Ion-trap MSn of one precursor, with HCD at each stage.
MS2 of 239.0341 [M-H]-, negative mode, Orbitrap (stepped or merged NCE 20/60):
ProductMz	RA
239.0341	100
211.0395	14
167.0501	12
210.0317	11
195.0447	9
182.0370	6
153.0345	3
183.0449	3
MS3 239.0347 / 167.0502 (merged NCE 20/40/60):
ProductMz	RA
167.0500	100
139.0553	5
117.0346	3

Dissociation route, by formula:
C14H7O4-, minus C2O3 gives C12H7O-
- Predicted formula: C14H8O4
- How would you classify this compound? Anthracenes / Anthraquinones
- Name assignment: 2,6-Dihydroxyanthraquinone
- SMILES: c1(O)ccc2c(c1)C(=O)c1ccc(O)cc1C2=O
